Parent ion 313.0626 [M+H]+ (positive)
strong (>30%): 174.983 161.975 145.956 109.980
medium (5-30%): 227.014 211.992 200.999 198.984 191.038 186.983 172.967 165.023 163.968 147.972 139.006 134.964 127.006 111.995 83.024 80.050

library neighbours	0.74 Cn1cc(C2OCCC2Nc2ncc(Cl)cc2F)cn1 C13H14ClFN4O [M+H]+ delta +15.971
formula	C13H14Cl2N4O
smiles	Cc1noc(C2CCN(c3ncc(Cl)cc3Cl)CC2)n1
name	3,5-dichloro-2-[4-(3-methyl-1,2,4-oxadiazol-5-yl)piperidin-1-yl]pyridine
instrument	Bruker timsTOF Pro 2
collision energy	60 eV
ccs	164.8
